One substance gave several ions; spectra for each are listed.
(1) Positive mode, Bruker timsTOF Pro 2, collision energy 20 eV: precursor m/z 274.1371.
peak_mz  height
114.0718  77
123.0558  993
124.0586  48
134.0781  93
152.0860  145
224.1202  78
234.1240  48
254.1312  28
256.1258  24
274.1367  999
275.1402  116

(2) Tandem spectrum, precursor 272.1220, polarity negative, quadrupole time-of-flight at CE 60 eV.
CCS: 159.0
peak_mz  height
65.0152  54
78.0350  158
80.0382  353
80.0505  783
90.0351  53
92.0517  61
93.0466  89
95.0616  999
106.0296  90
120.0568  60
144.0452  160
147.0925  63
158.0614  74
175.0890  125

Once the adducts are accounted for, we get 273.1298 from 274.1371 as [M+H]+; 273.1293 from 272.1220 as [M-H]-.
Formula	C12H17F2N3O2
Fragments	from the [M-H]- precursor, 106.0296 C6H4NO-, 95.0616 C5H7N2-, 80.0505 C5H6N-, 80.0382 C4H4N2-, 78.0350 C5H4N-
Name	[1-(3-ethyl-1H-pyrazole-5-carbonyl)-4,4-difluoropiperidin-3-yl]methanol
Smiles	C(O)C1CN(C(=O)c2cc(CC)n[nH]2)CCC1(F)F
